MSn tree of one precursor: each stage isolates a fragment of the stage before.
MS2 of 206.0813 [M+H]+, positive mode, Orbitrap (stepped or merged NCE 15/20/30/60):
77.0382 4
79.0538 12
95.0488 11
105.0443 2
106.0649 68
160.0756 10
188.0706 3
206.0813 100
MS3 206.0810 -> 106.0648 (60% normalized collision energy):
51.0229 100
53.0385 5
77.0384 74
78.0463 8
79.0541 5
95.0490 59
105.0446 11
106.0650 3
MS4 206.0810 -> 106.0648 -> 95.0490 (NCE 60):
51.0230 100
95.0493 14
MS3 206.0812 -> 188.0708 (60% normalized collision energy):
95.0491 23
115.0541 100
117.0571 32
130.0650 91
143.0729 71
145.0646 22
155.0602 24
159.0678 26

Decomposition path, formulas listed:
C11H12NO3+ -(C4H4O3)-> C7H8N+
C11H12NO3+ -(H2O)-> C11H10NO2+
FORMULA: C11H11NO3
SMILES: O=C(O)C1CC(=O)N(c2ccccc2)C1
